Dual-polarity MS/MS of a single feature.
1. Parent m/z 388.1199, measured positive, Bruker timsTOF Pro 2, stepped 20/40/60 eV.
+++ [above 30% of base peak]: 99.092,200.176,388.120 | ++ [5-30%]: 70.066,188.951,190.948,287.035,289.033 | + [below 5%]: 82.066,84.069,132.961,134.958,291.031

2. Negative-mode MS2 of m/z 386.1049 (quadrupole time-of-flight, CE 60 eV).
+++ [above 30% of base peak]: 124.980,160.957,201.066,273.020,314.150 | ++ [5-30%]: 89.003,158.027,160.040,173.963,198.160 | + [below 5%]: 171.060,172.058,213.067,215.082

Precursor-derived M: 387.1126 from 388.1199 as [M+H]+, 387.1122 from 386.1049 as [M-H]-.
Q: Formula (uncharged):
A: C17H23Cl2N3O3
Q: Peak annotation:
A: from the [M+H]+ precursor, 287.035 C12H13Cl2N2O2+; 200.176 C10H22N3O+; 188.951 C7H3Cl2O2+; 99.092 C5H11N2+; 70.066 C4H8N+
Q: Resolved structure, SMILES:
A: CCC(C)NC(=O)CN1CCN(C(=O)c2c(O)cc(Cl)cc2Cl)CC1
Q: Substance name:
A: N-(butan-2-yl)-2-[4-(2,4-dichloro-6-hydroxybenzoyl)piperazin-1-yl]acetamide
